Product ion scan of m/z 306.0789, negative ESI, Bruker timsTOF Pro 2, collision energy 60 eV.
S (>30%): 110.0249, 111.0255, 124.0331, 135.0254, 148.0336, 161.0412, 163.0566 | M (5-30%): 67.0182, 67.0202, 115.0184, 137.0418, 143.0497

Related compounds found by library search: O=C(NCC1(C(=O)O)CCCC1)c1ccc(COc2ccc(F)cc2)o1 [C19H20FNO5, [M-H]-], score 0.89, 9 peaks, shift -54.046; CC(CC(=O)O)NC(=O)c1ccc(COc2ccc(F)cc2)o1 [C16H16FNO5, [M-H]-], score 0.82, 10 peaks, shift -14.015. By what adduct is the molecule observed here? [M-H]-. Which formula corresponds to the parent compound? C15H14FNO5. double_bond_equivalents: 9. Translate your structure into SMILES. O=C(O)CCNC(=O)c1ccc(COc2ccc(F)cc2)o1.
